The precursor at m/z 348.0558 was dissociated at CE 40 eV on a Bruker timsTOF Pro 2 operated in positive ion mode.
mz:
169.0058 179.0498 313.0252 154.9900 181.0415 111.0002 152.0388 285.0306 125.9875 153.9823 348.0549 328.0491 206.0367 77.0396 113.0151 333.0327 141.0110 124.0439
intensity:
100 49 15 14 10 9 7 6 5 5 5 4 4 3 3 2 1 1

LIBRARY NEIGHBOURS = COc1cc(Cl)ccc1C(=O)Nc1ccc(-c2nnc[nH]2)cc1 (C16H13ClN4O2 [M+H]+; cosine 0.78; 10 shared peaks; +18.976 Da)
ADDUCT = [M+H]+
NEUTRAL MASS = 347.0473
CANDIDATE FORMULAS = C14H7F6N3O (-2.3 ppm), C16H11ClFN3O3 (+3.5 ppm), C11H17ClF3N3S2 (-5.6 ppm), C14H10F5N3S (-8.7 ppm), C8H16F2N5O2PS2 (+9.8 ppm); 110 CHNOPSFCl formulas within 10 ppm
FORMULA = C16H11ClFN3O3
FRAGMENTS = 313.0252 C15H8ClN3O3+, 154.9900 C7H4ClO2+, 111.0002 C6H4Cl+
SMILES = O=c1[nH]cnc2cc(F)c(NC(=O)c3cc(Cl)ccc3OC)cc12
